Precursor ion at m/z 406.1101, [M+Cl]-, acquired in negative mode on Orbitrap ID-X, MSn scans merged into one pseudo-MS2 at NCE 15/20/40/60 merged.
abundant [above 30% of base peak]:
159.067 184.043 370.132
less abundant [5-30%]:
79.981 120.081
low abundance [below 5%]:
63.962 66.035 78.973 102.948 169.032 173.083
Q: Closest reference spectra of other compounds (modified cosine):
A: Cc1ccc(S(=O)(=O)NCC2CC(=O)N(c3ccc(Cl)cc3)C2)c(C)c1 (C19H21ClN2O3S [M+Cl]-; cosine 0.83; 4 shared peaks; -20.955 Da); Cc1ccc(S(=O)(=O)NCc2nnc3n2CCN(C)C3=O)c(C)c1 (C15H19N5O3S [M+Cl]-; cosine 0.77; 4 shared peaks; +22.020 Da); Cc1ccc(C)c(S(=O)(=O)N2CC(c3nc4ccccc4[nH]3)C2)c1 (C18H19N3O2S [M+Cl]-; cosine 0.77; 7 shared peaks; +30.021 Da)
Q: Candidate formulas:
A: C20H22ClN3O2 (+1.7 ppm), C18H21N5O2S (-2.4 ppm), C12H20F3N5O5 (-2.6 ppm); 38 CHNOPSFCl formulas within 5 ppm
Q: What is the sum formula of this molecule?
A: C18H21N5O2S
Q: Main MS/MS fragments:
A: 370.132 C18H20N5O2S-; 159.067 C8H7N4-; 79.981 H2NO2S-
Q: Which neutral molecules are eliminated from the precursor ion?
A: ClH (hydrogen chloride) to 370.132
Q: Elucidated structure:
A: Cc1ccc(C)c(S(=O)(=O)NCCNc2ccc(-n3cccc3)nn2)c1
